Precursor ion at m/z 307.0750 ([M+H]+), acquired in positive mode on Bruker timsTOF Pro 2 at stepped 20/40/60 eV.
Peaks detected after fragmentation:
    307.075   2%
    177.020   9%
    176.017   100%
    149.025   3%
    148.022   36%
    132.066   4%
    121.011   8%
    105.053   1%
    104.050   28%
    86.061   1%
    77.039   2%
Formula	C14H14N2O4S
Smiles	O=C(O)C1CN(C(=O)c2sccc2-n2cccc2)CCO1
Name	4-[3-(1H-pyrrol-1-yl)thiophene-2-carbonyl]morpholine-2-carboxylic acid
